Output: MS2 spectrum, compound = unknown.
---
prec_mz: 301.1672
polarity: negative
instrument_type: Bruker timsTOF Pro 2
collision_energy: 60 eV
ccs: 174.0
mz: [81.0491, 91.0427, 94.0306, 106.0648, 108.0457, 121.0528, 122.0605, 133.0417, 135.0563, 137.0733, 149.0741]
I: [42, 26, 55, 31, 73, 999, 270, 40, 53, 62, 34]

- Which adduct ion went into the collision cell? [M-H]-
- Monoisotopic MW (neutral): 302.1743
- The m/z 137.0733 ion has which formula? C7H9N2O-
- Neutral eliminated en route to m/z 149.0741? C8H12N2O
- Predicted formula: C16H22N4O2
- Best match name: 2-{[(3S,4R)-3-(hydroxymethyl)-4-(1-methyl-1H-pyrazol-4-yl)pyrrolidin-1-yl]methyl}-6-methylpyridin-3-ol
- Deduced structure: Cc1ccc(O)c(CN2CC(CO)C(c3cnn(C)c3)C2)n1
